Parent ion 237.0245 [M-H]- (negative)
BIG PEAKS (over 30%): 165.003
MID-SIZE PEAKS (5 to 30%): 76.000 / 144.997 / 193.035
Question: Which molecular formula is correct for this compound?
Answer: C8H9ClF2N2O2
Question: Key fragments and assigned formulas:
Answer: 193.035 C7H8ClF2N2-; 165.003 C5H4ClF2N2-; 144.997 C5H3ClFN2-
Question: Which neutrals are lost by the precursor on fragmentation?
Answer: CO2 (carbon dioxide) to 193.035
Question: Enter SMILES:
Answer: C(=O)(O)C(C)n1nc(C(F)F)c(Cl)c1C
Question: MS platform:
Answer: Orbitrap ID-X
Question: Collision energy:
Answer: 30% (normalized)
